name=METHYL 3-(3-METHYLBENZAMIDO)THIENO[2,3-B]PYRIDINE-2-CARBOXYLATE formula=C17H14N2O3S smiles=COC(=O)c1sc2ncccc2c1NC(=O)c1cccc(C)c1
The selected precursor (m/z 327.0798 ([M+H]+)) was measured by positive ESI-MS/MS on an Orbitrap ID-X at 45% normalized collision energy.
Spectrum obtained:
**dominant** 152.016
**intermediate** 327.080, 295.054, 251.064, 134.006, 119.049
**minor** 177.996, 150.001
